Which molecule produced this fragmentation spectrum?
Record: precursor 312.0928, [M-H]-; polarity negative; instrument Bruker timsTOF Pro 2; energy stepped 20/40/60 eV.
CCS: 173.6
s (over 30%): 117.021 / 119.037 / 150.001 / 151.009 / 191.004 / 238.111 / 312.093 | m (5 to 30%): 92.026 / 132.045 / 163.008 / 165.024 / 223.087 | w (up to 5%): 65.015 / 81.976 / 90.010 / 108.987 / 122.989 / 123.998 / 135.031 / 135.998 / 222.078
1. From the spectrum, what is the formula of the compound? C15H15N5OS
2. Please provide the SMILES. CCc1cccc(NC(=O)CSc2ncnc3nc[nH]c23)c1
3. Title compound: N-(3-ethylphenyl)-2-(7H-purin-6-ylsulfanyl)acetamide
